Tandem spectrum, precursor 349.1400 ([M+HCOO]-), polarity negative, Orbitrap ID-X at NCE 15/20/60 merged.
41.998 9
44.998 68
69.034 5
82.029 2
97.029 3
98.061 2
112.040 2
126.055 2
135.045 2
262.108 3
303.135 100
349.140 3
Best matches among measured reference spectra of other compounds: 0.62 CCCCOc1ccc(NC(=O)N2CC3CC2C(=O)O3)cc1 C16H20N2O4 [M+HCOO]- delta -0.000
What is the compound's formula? C16H20N2O4
Identify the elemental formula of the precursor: C17H21N2O6-
Product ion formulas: 303.135 C16H19N2O4-, 69.034 C4H5O-, 41.998 CNO-
Structure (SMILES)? Cc1noc(C)c1CC(=O)NCC1(O)CCCc2occc21
